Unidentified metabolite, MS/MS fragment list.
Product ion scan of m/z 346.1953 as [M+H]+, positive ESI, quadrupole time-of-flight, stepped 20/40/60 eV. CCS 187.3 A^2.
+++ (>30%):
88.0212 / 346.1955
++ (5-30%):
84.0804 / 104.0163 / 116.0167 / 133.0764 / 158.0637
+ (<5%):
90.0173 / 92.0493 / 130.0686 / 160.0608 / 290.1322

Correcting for [M+H]+, the parent compound comes out at 346.1953 - 1.0073 = 345.1880 Da.
Only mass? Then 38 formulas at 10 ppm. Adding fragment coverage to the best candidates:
C19H27N3OS +1.6 ppm, 67%
C16H28FN3O2S -1.7 ppm, 64%
C9H25F2N9OS +2.7 ppm, 48%
C16H31N3OS2 -8.2 ppm, 46%
Assigned: C19H27N3OS; ppm error +1.6; rings + double bonds 8.
Formulas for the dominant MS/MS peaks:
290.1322 C15H20N3OS+, loss of butene (C4H8)
158.0637 C7H12NOS+, loss of C12H16N2
133.0764 C8H9N2+, loss of C11H19NOS
116.0167 C4H6NOS+, loss of C15H22N2
104.0163 C3H6NOS+, loss of C16H22N2
92.0493 C6H6N+, loss of C13H22N2OS
88.0212 C3H6NS+, loss of C16H22N2O
84.0804 C5H10N+, loss of C14H18N2OS; tetrahydropyridinium (piperidine type)
Fragments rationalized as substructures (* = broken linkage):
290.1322 *SCC(=O)N1CCC(n2c(C)nc3ccccc32)CC1
133.0764 *n1c(C)nc2ccccc21
84.0804 *C1CCN(*)CC1
Annotated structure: 2-(tert-butylsulfanyl)-1-[4-(2-methyl-1H-1,3-benzodiazol-1-yl)piperidin-1-yl]ethan-1-one (C19H27N3OS), Cc1nc2ccccc2n1C1CCN(C(=O)CSC(C)(C)C)CC1
